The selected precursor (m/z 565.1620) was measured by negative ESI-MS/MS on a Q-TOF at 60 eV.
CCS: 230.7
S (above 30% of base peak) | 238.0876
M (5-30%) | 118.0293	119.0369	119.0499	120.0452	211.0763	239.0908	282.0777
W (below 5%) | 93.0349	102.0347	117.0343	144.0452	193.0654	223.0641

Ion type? [2M-H]-. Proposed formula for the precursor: C32H25N2O8-. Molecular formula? C16H13NO4. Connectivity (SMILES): c1(C(=O)NC2COc3ccccc32)cccc(C(=O)O)c1.
